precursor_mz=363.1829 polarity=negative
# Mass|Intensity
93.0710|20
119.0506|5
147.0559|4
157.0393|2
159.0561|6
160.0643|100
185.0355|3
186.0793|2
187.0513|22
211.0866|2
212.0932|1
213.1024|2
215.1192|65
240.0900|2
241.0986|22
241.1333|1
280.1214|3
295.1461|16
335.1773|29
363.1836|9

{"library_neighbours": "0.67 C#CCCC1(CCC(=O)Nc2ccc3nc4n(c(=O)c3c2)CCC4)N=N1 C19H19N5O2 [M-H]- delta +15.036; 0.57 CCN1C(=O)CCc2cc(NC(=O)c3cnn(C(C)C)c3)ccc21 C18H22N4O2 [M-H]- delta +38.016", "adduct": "[M-H]-", "formula": "C21H24N4O2", "fragments": "335.1773 C21H23N2O2-; 295.1461 C18H19N2O2-; 241.0986 C14H13N2O2-; 215.1192 C13H15N2O-; 187.0513 C10H7N2O2-; 160.0643 C9H8N2O-; 159.0561 C9H7N2O-; 93.0710 C7H9-", "neutral_losses": "N2 (nitrogen) to 335.1773", "rdbe": "12", "smiles": "C#CCCC1(CCC(=O)Nc2ccc3c(c2)CCC(=O)N3CC2CC2)N=N1", "instrument": "Bruker timsTOF Pro 2", "collision_energy": "stepped 20/40/60 eV", "ccs": "196.2"}
